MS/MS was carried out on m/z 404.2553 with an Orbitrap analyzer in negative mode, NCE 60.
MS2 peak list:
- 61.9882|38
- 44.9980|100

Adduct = [M+HCOO]-
Formula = C21H33N3O2
Groups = amide; alcohol; tertiary amine; aniline nitrogen; benzene ring; piperazine
Smiles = C1CN(C(C)C)CCN1c1ccc(C(=O)NCC2CCCCC2O)cc1
